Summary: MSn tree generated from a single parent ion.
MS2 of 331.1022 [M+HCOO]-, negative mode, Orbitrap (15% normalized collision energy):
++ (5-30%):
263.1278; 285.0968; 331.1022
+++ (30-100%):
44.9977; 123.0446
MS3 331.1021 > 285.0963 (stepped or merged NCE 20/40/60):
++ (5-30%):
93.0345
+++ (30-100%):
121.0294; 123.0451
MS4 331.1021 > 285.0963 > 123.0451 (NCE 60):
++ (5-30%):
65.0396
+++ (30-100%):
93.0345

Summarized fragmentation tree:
C14H19O9- -(CH2O2)-> C13H17O7- -(C6H10O5)-> C7H7O2-
Formula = C13H18O7
Class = Organic oxygen compounds > Organooxygen compounds > Carbohydrates and carbohydrate conjugates
Smiles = OCc1ccccc1OC1OC(CO)C(O)C(O)C1O
Name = salicin
